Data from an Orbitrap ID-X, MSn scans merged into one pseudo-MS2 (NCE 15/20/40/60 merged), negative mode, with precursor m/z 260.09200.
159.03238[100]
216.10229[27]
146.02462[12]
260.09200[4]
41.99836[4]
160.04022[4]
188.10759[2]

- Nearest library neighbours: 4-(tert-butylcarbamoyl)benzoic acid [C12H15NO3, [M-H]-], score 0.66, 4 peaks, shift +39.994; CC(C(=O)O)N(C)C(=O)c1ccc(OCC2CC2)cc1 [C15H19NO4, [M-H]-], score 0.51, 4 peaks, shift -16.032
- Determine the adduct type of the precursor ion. [M-H]-
- Which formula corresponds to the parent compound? C14H15NO4
- Formula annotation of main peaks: 216.10229 C13H14NO2-, 160.04022 C9H6NO2-, 159.03238 C9H5NO2-, 146.02462 C8H4NO2-, 41.99836 CNO-
- Key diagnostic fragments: 41.99836 = cyanate
- Can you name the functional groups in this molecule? carboxylic acid, imide, benzene ring
- Translate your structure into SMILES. C1(=O)c2ccccc2C(=O)N1C(CCCC)C(=O)O
